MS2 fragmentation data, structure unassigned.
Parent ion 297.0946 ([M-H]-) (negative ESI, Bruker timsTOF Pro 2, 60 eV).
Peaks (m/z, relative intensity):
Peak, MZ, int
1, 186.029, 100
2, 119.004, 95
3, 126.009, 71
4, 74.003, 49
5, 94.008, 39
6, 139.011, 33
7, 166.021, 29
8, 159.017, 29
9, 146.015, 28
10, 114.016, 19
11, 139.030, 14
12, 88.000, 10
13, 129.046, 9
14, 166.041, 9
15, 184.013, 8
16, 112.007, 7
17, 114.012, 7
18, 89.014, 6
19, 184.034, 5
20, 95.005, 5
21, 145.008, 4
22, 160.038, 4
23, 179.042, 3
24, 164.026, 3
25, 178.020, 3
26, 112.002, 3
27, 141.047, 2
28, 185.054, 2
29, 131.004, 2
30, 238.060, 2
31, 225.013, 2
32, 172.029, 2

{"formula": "C13H13F3N4O", "smiles": "CC1NC(=O)CCC1Nc1ccc(C(F)(F)F)c(C#N)n1"}
